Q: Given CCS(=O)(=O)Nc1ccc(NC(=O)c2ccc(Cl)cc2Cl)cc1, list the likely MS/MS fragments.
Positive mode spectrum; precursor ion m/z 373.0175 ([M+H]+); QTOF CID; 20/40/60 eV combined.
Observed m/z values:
108.984:3 144.961:18 172.956:100 279.009:15 373.019:19
